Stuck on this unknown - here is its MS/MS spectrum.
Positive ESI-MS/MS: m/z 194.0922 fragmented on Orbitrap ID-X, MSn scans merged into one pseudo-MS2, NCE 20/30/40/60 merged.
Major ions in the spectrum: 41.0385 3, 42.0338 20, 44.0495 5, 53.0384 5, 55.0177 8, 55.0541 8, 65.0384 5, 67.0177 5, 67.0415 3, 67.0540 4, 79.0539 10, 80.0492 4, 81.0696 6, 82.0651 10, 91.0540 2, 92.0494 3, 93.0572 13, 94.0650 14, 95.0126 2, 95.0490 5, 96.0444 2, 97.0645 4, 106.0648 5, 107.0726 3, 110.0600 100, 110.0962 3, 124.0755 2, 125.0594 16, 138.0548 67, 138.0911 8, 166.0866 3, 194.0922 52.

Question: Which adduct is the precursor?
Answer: [M+H-H2O]+
Question: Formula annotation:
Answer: C9H13N3O3
Question: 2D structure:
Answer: Cn1cc(C2OCCCC2C(=O)O)nn1
